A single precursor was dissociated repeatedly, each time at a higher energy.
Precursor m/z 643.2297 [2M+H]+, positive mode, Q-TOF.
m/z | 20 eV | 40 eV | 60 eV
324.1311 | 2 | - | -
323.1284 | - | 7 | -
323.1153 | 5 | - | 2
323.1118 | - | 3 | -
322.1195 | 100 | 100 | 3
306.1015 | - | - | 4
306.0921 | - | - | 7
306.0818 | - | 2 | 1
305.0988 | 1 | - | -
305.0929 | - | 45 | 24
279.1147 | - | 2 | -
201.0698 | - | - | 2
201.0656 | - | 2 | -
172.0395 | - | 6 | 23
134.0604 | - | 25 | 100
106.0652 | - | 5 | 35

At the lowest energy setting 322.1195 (C18H16N3O3+) is the base peak; at the highest, 134.0604 (C8H8NO+) is.
Annotate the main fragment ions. 322.1195 C18H16N3O3+, 305.0929 C18H13N2O3+, 172.0395 C10H6NO2+, 134.0604 C8H8NO+, 106.0652 C7H8N+
What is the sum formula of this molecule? C18H15N3O3
Connectivity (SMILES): NC(=O)c1ccc(CNC(=O)c2ccc(-c3cnco3)cc2)cc1
